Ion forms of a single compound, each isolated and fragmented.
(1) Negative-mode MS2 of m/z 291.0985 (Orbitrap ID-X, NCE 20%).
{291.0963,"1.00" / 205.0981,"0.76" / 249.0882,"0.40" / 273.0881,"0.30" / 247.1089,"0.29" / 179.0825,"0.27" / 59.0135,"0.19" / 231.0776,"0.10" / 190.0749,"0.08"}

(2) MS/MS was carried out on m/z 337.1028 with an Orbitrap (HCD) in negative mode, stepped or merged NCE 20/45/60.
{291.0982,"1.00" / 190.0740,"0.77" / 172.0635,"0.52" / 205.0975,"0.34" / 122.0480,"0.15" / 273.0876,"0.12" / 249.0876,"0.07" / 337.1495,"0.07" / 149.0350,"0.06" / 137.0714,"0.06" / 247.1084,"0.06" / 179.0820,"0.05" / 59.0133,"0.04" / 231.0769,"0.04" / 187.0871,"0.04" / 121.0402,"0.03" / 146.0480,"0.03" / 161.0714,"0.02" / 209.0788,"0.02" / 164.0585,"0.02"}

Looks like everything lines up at 292.1058 from 291.0985 as [M-H]-, 292.1046 from 337.1028 as [M+HCOO]- neutral.
Formula	C14H16N2O5
Fragments	from the [M+HCOO]- precursor, 291.0982 C14H15N2O5-; 273.0876 C14H13N2O4-; 205.0975 C11H13N2O2-; 190.0740 C10H10N2O2-; 172.0635 C10H8N2O-
Smiles	COc1ccc(NC(C)=O)c(NC(=O)C2CC2C(=O)O)c1
